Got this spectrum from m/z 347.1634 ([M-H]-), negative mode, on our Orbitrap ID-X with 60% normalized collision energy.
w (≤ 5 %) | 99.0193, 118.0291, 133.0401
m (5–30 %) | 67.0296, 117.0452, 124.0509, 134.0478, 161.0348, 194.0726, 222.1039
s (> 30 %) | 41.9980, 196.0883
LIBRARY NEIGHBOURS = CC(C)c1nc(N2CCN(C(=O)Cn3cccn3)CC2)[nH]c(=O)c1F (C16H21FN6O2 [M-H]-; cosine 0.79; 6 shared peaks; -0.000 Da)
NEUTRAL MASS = 348.1710
FORMULA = C16H21FN6O2
PRECURSOR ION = C16H20FN6O2-
FRAGMENTS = 133.0401 C7H5N2O-; 117.0452 C7H5N2-; 67.0296 C3H3N2-; 41.9980 CNO-
SMILES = n1(C)cnc(C(=O)N2CCN(c3nc(C(C)C)c(F)c(=O)[nH]3)CC2)c1
